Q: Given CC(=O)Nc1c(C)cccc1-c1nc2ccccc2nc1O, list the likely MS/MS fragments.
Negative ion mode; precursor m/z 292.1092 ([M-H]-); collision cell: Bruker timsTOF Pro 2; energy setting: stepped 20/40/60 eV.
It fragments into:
peak|Ion m/z|Relative intensity
1|222.104|60
2|231.080|74
3|232.089|999
4|250.099|209
5|292.109|537
